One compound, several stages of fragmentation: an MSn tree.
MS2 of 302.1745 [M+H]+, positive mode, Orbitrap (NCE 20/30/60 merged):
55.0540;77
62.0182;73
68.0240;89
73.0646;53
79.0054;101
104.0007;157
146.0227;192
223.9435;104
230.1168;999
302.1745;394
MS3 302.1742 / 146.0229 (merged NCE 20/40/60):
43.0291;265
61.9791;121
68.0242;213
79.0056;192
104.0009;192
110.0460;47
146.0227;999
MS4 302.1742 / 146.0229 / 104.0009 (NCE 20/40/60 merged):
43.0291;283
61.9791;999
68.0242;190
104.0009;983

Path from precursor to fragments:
C13H25ClN5O+, minus C10H20O gives C3H5ClN5+, minus CH2N2 gives C2H3ClN3+
- MolecularFormula: C13H24ClN5O
- Class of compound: Aminotriazines
- Report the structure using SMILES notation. CCCCCCNc1nc(Cl)nc(NC(C)(C)CO)n1
- Name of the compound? 2-{[4-chloro-6-(hexylamino)-1,3,5-triazin-2-yl]amino}-2-methyl-1-propanol
